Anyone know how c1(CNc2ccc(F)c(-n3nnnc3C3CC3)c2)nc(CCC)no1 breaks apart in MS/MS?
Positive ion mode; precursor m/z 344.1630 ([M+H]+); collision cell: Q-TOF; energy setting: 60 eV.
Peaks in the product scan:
83.030:27 108.025:22 110.041:38 122.041:23 137.052:32 149.053:23 150.060:58 156.069:44 174.059:27 175.067:100
CCS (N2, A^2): 181.6
